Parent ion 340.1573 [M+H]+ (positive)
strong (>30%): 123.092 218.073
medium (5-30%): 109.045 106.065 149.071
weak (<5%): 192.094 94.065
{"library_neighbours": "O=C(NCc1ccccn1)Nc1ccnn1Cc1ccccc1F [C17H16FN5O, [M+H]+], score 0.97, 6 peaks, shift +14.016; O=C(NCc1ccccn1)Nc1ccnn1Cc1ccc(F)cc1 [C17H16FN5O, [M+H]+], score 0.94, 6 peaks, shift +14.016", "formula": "C18H18FN5O", "groups": "urea, benzene ring, pyridine, pyrazole, aryl fluoride", "smiles": "O=C(NCCc1ccccn1)Nc1ccnn1Cc1ccc(F)cc1", "instrument": "Bruker timsTOF Pro 2", "collision_energy": "20 eV", "ccs": "172.0"}
